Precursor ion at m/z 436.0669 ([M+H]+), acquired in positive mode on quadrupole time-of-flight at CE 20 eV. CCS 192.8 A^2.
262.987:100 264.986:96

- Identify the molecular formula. C19H19BrFN3O3
- Formula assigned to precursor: C19H20BrFN3O3+
- Annotate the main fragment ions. 262.987 C13H9BrF+
- Deduced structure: NC(=O)C1CN(C(=O)NC(c2ccccc2)c2ccc(Br)cc2F)CCO1
